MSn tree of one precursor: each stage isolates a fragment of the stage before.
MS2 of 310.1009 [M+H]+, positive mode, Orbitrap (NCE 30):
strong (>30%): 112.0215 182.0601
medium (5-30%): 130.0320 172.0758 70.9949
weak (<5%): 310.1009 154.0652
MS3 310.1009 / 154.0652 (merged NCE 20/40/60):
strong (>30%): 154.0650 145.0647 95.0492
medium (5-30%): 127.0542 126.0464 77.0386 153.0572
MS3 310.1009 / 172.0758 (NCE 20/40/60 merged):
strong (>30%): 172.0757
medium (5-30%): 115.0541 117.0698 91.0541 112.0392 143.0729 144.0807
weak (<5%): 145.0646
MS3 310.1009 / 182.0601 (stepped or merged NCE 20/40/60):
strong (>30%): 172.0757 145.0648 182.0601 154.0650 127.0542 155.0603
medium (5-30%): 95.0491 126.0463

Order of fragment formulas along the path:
C17H16N3OS+, minus C6H8N2OS gives C11H8N+
C17H16N3OS+, minus C5H8N2S gives C12H8NO+
formula	C17H15N3OS
smiles	Cc1nc(CNC(=O)c2cncc(-c3ccccc3)c2)cs1
